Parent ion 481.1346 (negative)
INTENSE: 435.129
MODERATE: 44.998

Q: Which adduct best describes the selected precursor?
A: [M+HCOO]-
Q: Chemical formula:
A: C21H29BrN2O3
Q: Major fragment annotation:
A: 435.129 C21H28BrN2O3-
Q: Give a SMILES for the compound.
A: CC(C)CN1CC(C(=O)NCC2(c3ccc(Br)cc3)CCOCC2)CC1=O
Q: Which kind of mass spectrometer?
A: Orbitrap ID-X
Q: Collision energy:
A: NCE 15%
